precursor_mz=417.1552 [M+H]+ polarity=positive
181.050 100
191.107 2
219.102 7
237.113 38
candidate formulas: C12H26Cl2F4N6O (-0.5 ppm), C18H21ClN8O2 (+0.8 ppm), C22H24O8 (+1.9 ppm), C22H23F2N2O2P (+3.4 ppm); 86 CHNOPSFCl formulas within 5 ppm
formula: C22H24O8
smiles: CC=CC1=CC2=C(CO1)C(=O)C(C)(O)C(OC(=O)c1c(O)cc(OC)c(O)c1C)C2
instrument: Orbitrap ID-X
collision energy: NCE 20%
